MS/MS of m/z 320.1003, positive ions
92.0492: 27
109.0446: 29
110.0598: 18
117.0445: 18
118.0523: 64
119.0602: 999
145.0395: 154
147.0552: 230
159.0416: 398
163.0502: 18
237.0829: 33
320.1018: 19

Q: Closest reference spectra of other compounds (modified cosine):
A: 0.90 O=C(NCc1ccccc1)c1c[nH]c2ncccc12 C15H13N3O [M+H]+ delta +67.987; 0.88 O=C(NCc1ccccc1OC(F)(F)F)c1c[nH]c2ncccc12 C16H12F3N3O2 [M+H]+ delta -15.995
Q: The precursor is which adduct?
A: [M+H]+
Q: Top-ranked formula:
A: C16H12F3N3O
Q: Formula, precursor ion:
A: C16H13F3N3O+
Q: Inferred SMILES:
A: FC(F)(F)c1cccc(CNC(=O)c2c[nH]c3ncccc23)c1
Q: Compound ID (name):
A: N-{[3-(TRIFLUOROMETHYL)PHENYL]METHYL}-1H-PYRROLO[2,3-B]PYRIDINE-3-CARBOXAMIDE
Q: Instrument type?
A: Orbitrap ID-X
Q: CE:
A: NCE 60%
